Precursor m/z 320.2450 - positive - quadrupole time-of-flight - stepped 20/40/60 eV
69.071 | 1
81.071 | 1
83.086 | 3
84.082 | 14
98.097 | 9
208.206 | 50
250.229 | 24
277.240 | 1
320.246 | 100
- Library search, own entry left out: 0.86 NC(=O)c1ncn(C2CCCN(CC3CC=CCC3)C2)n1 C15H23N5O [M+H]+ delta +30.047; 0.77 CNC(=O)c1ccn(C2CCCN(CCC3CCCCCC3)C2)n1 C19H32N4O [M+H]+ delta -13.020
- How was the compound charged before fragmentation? [M+H]+
- Neutral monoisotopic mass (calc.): 319.2372
- Based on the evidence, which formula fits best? C17H29N5O
- Fragment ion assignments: 208.206 C14H26N+, 98.097 C6H12N+, 84.082 C5H10N+
- Which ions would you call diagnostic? 84.082 = tetrahydropyridinium (piperidine type)
- Rings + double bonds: 6
- Output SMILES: NC(=O)c1ncn(C2CCCN(CCCC3CCCCC3)C2)n1
- Proper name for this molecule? 1-[1-(3-cyclohexylpropyl)piperidin-3-yl]-1H-1,2,4-triazole-3-carboxamide
